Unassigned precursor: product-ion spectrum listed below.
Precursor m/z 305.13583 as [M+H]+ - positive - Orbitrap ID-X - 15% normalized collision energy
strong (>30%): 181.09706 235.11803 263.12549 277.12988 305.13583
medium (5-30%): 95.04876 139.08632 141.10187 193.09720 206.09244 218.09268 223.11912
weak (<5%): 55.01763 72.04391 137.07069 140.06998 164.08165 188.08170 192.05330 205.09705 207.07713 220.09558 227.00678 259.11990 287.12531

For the [M+H]+ case the neutral comes to 305.13583 - 1.0073 = 304.1286 Da.
My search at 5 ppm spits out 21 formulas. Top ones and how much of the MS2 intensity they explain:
C13H16N6O3 +0.5 ppm, 100%
C13H24N2O2S2 +2.1 ppm, 88%
C10H17FN6O4 -3.2 ppm, 81%
C8H17ClN10O +3.4 ppm, 99%
C11H21N4O4P -4.9 ppm, 78%
Result: C13H16N6O3 (+0.5 ppm, RDBE 9). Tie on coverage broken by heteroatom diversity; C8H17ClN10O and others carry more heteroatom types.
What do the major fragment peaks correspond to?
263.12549 C11H15N6O2+, loss of ketene (C2H2O)
205.09705 C11H13N2O2+, loss of C2H4N4O
193.09720 C10H13N2O2+, loss of C3H4N4O
181.09706 C9H13N2O2+, loss of C4H4N4O
139.08632 C7H11N2O+, loss of C6H6N4O2
Suggested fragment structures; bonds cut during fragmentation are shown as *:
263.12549 *Nc1ccc(OC)c(NC(=O)CCn2cnnn2)c1
205.09705 *CCC(=O)Nc1cc(NC(C)=O)ccc1*
193.09720 *CCC(=O)Nc1cc(N*)ccc1OC
181.09706 *Nc1cc(NC(C)=O)ccc1OC
The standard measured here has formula C13H16N6O3 and structure COc1ccc(NC(C)=O)cc1NC(=O)CCn1cnnn1.
